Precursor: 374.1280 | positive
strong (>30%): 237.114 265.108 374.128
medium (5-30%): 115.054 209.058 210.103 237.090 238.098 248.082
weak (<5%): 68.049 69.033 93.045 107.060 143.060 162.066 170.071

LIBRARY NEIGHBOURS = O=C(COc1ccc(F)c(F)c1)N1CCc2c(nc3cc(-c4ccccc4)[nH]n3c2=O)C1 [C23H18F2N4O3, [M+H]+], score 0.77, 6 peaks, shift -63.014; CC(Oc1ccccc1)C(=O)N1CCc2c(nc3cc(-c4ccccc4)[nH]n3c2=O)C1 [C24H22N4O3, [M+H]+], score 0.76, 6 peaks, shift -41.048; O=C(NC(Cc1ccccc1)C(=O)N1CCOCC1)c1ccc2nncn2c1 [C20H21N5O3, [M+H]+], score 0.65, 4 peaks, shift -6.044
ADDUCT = [M+H]+
CANDIDATE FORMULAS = C17H19N5O3S (-0.4 ppm), C17H25ClNO4P (-0.7 ppm), C12H26Cl2N5O2P (+1.6 ppm), C13H23F3N3O2PS (+1.8 ppm); 49 CHNOPSFCl formulas within 5 ppm
FORMULA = C17H19N5O3S
FRAGMENTS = 265.108 C15H13N4O+, 248.082 C15H10N3O+, 238.098 C14H12N3O+, 237.114 C14H13N4+, 210.103 C13H12N3+, 209.058 C12H7N3O+, 162.066 C8H8N3O+
NAME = N~6~,N~6~-DIMETHYL-9-OXO-2-PHENYL-5,7,8,9-TETRAHYDROPYRAZOLO[1,5-A]PYRIDO[3,4-D]PYRIMIDINE-6(1H)-SULFONAMIDE
SMILES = c1c(-c2ccccc2)[nH]n2c(=O)c3c(nc12)CN(S(=O)(=O)N(C)C)CC3
INSTRUMENT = Orbitrap ID-X, MSn scans merged into one pseudo-MS2
COLLISION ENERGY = merged NCE 20/40/45/60
